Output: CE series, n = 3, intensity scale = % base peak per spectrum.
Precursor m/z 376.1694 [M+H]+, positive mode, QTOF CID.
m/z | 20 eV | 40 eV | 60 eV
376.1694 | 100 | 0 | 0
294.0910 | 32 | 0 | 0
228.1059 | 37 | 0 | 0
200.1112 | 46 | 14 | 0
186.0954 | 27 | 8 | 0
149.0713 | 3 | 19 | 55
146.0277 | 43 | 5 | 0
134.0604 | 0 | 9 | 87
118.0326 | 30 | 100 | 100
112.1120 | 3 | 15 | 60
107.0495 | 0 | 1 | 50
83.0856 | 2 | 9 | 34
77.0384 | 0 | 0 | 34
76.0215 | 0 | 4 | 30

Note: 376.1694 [C19H26N3O3S+] is the top peak at low CE, replaced by 118.0326 [C4H8NOS+] once the energy is high.
- Propose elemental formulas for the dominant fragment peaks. 294.0910 C13H16N3O3S+, 200.1112 C10H18NOS+, 186.0954 C9H16NOS+, 149.0713 C8H9N2O+, 118.0326 C4H8NOS+, 112.1120 C7H14N+, 107.0495 C7H7O+, 83.0856 C6H11+
- Neutral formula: C19H25N3O3S
- SMILES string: c1(-c2cccc(OC)c2)noc(CSCC(=O)N(C)C2CCCCC2)n1
